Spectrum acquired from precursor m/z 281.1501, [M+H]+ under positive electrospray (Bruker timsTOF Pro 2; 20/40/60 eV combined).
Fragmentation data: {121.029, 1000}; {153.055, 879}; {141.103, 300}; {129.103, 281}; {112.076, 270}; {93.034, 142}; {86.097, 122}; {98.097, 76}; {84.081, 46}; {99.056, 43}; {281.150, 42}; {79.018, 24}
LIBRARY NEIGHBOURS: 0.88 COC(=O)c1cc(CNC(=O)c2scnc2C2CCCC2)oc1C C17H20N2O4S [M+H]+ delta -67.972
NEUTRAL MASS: 280.1423
FORMULA: C14H20N2O4
PRECURSOR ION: C14H21N2O4+
FRAGMENTS: 153.055 C8H9O3+, 141.103 C7H13N2O+, 129.103 C6H13N2O+, 121.029 C7H5O2+, 112.076 C6H10NO+
SMILES: C=C(C)CN(C)C(=O)NCc1cc(C(=O)OC)c(C)o1
